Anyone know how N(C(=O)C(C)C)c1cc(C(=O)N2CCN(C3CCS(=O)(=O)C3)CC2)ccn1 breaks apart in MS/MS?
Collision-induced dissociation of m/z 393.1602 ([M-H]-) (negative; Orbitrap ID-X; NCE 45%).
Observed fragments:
61.988:100 301.166:91
117.001:86 275.150:72
205.108:38 69.034:32
63.962:31 231.124:23
163.087:14 90.985:12
177.114:7 330.146:6
